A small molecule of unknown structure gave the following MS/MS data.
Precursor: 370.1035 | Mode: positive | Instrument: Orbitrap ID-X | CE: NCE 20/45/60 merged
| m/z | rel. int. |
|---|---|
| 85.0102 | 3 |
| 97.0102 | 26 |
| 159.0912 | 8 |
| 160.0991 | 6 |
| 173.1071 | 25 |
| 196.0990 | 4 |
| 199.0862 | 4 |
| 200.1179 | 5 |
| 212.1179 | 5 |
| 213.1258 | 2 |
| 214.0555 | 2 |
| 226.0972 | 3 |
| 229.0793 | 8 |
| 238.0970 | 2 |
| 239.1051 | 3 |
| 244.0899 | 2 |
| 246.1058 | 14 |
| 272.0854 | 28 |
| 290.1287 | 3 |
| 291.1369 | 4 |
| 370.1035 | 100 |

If [M+H]+ is correct, the neutral compound is 370.1035 - 1.0073 = 369.0962 Da.
5 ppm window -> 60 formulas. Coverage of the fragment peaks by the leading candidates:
C9H17F2N9OS2 -0.9 ppm, 100%
C16H17F2N3O3S +1.0 ppm, 100%
C11H15N9O4S -1.5 ppm, 86%
C19H19N3OS2 -2.0 ppm, 100%
C11H21ClFN7S2 -2.8 ppm, 79%
Tied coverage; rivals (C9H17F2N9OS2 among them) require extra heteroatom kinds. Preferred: C19H19N3OS2, -2.0 ppm, RDBE 12.
Going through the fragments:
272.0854 C14H14N3OS+, loss of C5H6S
246.1058 C13H16N3S+, loss of C6H4OS
239.1051 C14H13N3O+, loss of C5H7S2
229.0793 C13H13N2S+, loss of C6H7NOS
212.1179 C13H14N3+, loss of C6H6OS2
200.1179 C12H14N3+, loss of C7H6OS2
196.0990 C13H12N2+, loss of C6H8NOS2
97.0102 C5H5S+, loss of C14H15N3OS
Result: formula C19H19N3OS2, SMILES Cc1cccc(-n2nc3c(c2NC(=O)Cc2cccs2)CSC3)c1C
